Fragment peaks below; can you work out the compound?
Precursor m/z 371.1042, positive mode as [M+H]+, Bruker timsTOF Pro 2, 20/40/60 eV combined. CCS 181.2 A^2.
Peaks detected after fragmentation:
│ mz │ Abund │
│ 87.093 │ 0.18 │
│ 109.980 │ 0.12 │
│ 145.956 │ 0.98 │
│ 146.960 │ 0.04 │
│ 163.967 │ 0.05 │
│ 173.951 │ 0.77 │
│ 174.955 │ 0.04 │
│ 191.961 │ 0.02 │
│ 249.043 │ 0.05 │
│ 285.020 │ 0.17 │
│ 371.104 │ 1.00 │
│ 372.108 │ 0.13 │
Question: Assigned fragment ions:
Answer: 285.020 C12H11Cl2N2O2+; 249.043 C12H10ClN2O2+; 173.951 C6H2Cl2NO+; 145.956 C5H2Cl2N+; 109.980 C5HClN+; 87.093 C4H11N2+
Question: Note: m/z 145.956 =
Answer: C5H2Cl2N+
Question: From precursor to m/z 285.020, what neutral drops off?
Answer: C4H10N2
Question: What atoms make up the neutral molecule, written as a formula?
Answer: C16H20Cl2N4O2
Question: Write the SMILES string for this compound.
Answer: C(=O)(c1ncc(Cl)cc1Cl)N1CCCC(C(=O)N2CCNCC2)C1
Question: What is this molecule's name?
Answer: 1-[1-(3,5-dichloropyridine-2-carbonyl)piperidine-3-carbonyl]piperazine
